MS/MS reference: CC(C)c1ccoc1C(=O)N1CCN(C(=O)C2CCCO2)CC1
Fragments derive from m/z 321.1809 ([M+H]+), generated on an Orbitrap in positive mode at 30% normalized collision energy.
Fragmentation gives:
Major [over 30%] at m/z 71.049 [C4H7O+] / 137.059 [C8H9O2+] / 223.144 [C12H19N2O2+].
Minor [up to 5%] at m/z 91.054 [C7H7+] / 109.064 [C7H9O+] / 113.071 [C5H9N2O+] / 180.102 [C10H14NO2+] / 321.181 [C17H25N2O4+].
